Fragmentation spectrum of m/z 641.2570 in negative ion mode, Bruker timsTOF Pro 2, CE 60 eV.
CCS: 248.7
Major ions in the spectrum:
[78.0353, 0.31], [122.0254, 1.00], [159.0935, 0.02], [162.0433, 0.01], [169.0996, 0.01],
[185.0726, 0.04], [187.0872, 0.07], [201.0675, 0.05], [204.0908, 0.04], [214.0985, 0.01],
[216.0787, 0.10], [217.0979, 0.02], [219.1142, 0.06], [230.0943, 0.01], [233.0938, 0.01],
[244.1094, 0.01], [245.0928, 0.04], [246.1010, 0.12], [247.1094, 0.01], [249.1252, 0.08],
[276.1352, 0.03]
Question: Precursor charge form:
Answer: [2M-H]-
Question: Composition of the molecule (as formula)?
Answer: C15H19N3O5
Question: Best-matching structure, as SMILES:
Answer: CNC(=O)C1(COC)CCCN1C(=O)c1ccc(C(=O)O)nc1
